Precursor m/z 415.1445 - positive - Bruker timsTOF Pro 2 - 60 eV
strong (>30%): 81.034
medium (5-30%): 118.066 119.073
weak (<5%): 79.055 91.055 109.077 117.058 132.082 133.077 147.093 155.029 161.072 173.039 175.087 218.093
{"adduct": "[M+H]+", "formula": "C20H22N4O4S", "smiles": "Cc1nn(CC(=O)NCc2ccco2)c(C)c1S(=O)(=O)N1CCc2ccccc21"}
